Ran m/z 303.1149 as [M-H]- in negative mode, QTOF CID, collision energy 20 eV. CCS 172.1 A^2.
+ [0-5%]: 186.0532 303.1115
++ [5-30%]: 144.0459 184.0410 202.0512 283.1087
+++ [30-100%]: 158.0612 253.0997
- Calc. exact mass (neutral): 304.1223
- Formula: C16H17FN2O3
- Moieties: amide, alcohol, benzene ring, pyridine, pyrrolidine
- SMILES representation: O=C(Cn1ccc(=O)c2ccccc21)N1CC(F)CC1CO
